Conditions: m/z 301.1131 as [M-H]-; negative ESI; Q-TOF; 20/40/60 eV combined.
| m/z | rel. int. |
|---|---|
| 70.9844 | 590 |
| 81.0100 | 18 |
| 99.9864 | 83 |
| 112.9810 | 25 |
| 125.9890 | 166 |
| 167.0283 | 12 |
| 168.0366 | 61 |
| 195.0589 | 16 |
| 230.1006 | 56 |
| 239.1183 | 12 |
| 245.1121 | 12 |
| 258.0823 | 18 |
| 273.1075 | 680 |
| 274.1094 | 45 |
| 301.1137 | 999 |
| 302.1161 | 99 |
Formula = C15H18N4OS
Smiles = CC1(C)CC(c2ccccc2)N(C(=O)Nc2cnns2)C1
